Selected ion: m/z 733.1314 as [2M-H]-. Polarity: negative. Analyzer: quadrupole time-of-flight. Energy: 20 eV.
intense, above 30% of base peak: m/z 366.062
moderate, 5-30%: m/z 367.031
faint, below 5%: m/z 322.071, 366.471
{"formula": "C17H15F2NO4S"}
